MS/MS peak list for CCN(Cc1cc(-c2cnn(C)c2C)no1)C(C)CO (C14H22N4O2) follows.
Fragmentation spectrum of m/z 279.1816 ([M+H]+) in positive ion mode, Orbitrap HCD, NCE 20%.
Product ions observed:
58.065,24 114.091,38 116.107,999 142.086,26 176.082,172 220.132,77 221.140,168 279.182,179
